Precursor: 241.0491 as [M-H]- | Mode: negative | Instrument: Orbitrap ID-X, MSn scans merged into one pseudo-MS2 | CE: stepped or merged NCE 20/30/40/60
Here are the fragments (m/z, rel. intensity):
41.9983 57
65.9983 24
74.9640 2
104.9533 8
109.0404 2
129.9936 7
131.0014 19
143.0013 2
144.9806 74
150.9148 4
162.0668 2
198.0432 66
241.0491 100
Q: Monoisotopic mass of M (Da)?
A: 242.0571
Q: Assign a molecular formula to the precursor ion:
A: C9H10ClN4O2-
Q: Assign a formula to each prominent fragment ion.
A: 198.0432 C8H9ClN3O-, 144.9806 C4H2ClN2O2-, 131.0014 C4H4ClN2O-, 129.9936 C4H3ClN2O-
Q: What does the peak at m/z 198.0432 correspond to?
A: C8H9ClN3O-
Q: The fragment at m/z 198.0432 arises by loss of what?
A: CHNO
Q: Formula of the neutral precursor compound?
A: C9H11ClN4O2
Q: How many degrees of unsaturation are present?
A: 6
Q: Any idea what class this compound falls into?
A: Organoheterocyclic compounds > Diazines > Pyrimidines and pyrimidine derivatives
Q: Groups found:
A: pyrimidine; aryl chloride
Q: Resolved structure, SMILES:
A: N=C1CCCN1Cc1nc(O)nc(O)c1Cl
Q: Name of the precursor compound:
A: Tipiracil
